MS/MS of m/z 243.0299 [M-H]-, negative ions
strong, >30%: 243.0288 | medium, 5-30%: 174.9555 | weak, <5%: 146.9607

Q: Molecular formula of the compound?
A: C13H8O5
Q: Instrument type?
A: Orbitrap ID-X
Q: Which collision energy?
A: 20% (normalized)
